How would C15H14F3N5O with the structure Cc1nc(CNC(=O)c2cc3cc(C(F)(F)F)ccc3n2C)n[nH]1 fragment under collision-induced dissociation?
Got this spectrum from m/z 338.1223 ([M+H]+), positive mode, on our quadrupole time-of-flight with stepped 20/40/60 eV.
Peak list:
DOMINANT, > 30 %	157.027,226.048 [C11H7F3NO+]
INTERMEDIATE, 5–30 %	96.056 [C4H6N3+],139.062 [C5H7N4O+],198.053 [C10H7F3N+],338.123 [C15H15F3N5O+]
MINOR, ≤ 5 %	137.020,200.068 [C10H9F3N+],320.112 [C15H13F3N5+]
Ion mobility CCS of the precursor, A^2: 183.7
